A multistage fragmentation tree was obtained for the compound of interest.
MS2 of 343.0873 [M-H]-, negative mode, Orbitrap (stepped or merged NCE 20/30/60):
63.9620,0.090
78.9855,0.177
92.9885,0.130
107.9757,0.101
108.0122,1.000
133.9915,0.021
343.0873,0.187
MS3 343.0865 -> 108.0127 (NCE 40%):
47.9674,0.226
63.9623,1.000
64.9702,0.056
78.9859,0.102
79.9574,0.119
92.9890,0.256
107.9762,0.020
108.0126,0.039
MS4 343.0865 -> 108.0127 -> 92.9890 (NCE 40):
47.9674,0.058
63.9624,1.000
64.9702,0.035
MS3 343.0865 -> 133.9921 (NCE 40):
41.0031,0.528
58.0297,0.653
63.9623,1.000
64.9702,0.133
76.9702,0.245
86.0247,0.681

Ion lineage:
C16H15N4O3S- -(C14H9N3O)-> C2H6NO2S- -(CH3)-> CH3NO2S-
C16H15N4O3S- -(C13H11N3)-> C3H4NO3S-
Q: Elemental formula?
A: C16H16N4O3S
Q: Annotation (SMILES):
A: CNS(=O)(=O)CC(=O)Nc1ccc(-n2ncc3ccccc32)cc1
